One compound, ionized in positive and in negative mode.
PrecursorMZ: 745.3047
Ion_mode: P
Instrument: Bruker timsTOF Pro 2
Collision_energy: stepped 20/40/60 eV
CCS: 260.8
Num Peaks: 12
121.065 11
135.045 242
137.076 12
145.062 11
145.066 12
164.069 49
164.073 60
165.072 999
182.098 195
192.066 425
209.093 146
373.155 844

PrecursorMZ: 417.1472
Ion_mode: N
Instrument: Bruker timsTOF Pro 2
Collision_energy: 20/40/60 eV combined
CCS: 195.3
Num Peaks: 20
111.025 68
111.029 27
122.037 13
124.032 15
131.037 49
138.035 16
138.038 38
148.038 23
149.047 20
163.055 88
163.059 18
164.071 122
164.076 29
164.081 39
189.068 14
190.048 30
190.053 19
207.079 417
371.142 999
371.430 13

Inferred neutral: 372.1487 from 745.3047 as [2M+H]+; 372.1490 from 417.1472 as [M+HCOO]-
Deduce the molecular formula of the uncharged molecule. C20H21FN2O4. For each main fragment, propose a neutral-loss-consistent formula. from the [2M+H]+ precursor, 373.155 C20H22FN2O4+; 182.098 C10H13FNO+; 165.072 C10H10FO+. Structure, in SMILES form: COc1cccc(C(=O)NCC(=O)NC2CCCOc3c(F)cccc32)c1.
